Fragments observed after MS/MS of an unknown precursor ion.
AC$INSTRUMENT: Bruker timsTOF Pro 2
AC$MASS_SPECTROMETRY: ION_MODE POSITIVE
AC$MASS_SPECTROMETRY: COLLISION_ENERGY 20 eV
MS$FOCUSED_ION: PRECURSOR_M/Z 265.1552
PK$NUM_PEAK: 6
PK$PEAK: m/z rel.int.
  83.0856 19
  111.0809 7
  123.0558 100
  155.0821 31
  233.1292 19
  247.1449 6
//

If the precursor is [M+H]+, then M = 265.1552 - 1.0073 = 264.1479 Da.
Got 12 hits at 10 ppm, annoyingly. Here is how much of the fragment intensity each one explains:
C7H20N8OS -0.6 ppm, 14%
C14H20N2O3 +2.0 ppm, 100%
C12H25O4P -4.2 ppm, 14%
C8H21N6O2P +5.9 ppm, 31%
C7H17FN8O2 +7.8 ppm, 31%
C14H20N2O3 (+2.0 ppm, RDBE 6) gives the best fit to the product ions.
Formulas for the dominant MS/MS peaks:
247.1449 C14H19N2O2+, loss of water (H2O)
233.1292 C13H17N2O2+, loss of methanol (CH4O)
155.0821 C7H11N2O2+, loss of C7H10O
123.0558 C6H7N2O+, loss of C8H14O2
111.0809 C7H11O+, loss of C7H10N2O2
83.0856 C6H11+, loss of C8H10N2O3
Pieces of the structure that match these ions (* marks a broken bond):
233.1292 *C(=O)c1[nH]c(C)cc1NC(=O)CC1CCCC1
155.0821 *Nc1cc(C)[nH]c1C(=O)OC
111.0809 *C(=O)CC1CCCC1
83.0856 *CC1CCCC1
Formula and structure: C14H20N2O3; COC(=O)c1[nH]c(C)cc1NC(=O)CC1CCCC1
